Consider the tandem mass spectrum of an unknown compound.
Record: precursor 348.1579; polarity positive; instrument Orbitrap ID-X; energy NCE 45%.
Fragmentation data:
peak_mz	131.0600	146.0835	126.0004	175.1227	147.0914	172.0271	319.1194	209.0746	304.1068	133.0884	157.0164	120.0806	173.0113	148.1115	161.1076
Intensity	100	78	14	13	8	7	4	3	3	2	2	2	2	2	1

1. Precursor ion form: [M+H]+
2. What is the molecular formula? C17H22ClN5O
3. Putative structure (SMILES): c1(Cl)c(C)nn(C)c1C(=O)NN=Cc1ccc(N(CC)CC)cc1
